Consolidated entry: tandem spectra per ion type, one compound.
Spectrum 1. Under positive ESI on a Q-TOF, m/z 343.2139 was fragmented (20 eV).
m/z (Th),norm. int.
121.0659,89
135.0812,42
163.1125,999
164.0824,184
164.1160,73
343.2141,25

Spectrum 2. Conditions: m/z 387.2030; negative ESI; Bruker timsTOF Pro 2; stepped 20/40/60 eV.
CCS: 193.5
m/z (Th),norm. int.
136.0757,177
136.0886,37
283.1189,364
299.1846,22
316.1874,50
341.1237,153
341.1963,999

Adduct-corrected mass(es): 342.2066 from 343.2139 as [M+H]+; 342.2048 from 387.2030 as [M+HCOO]-.
formula	C19H26N4O2
fragments	from the [M+HCOO]- precursor, 341.1963 C19H25N4O2-, 283.1189 C15H15N4O2-, 136.0886 C7H10N3-, 136.0757 C8H10NO-
smiles	CCCOc1cc(C)ccc1CNC(=O)NC1CCc2[nH]ncc2C1
name	1-[(4-methyl-2-propoxyphenyl)methyl]-3-(4,5,6,7-tetrahydro-1H-indazol-5-yl)urea
